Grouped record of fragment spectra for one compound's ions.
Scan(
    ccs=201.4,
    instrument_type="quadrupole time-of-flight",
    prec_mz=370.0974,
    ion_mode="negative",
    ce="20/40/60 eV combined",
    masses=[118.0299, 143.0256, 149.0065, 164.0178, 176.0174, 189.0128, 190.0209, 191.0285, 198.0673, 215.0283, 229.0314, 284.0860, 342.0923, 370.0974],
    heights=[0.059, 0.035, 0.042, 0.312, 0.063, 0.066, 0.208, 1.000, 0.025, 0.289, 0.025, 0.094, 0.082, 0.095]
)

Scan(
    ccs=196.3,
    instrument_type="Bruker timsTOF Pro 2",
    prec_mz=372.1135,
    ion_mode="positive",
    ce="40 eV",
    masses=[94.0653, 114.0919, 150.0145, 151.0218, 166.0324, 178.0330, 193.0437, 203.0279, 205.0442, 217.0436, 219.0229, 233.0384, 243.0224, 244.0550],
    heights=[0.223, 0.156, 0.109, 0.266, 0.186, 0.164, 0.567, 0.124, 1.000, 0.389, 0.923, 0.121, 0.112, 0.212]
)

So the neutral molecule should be 371.1047 from 370.0974 as [M-H]-; 371.1062 from 372.1135 as [M+H]+.
Formula	C17H17N5O3S
Fragments	from the [M+H]+ precursor, 219.0229 C10H7N2O2S+, 205.0442 C10H9N2OS+, 203.0279 C10H7N2OS+, 193.0437 C9H9N2OS+, 178.0330 C9H8NOS+
Smiles	CC1(Cn2cc(C(=O)Nc3nc(-c4cccc(O)c4)cs3)nn2)COC1
